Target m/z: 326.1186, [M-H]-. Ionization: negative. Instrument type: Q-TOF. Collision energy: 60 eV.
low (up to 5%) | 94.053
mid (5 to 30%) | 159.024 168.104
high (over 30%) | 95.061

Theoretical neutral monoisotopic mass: 327.1253. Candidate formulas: C14H18F5NO2 (+0.3 ppm), C14H21N3O4S (+1.8 ppm), C12H26NO5PS (-3.2 ppm), C10H23ClN5O3P (+9.7 ppm); 50 CHNOPSFCl formulas within 10 ppm. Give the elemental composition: C14H21N3O4S. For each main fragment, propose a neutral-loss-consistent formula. 168.104 C9H14NO2-; 95.061 C5H7N2-; 94.053 C5H6N2-. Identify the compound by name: 1-[(3,5-dimethyl-1H-pyrazol-4-yl)sulfonyl]-octahydro-1H-indole-2-carboxylic acid. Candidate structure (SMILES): C12CCCCC1N(S(=O)(=O)c1c(C)n[nH]c1C)C(C(=O)O)C2.
